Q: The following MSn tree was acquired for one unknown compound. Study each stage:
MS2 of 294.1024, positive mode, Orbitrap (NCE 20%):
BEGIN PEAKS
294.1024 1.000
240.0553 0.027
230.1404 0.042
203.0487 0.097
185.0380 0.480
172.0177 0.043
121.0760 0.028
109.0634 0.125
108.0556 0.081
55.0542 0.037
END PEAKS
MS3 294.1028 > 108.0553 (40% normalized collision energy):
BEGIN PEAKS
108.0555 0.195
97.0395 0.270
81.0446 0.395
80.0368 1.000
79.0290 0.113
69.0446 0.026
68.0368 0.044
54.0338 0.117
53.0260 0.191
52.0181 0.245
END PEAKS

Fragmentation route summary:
C12H16N5O2S+ -(C7H10N2O2S)-> C5H6N3+
Adduct	[M+H]+
Formula	C12H15N5O2S
Smiles	CN(c1cnccn1)S(=O)(=O)c1cnn(C2CCC2)c1
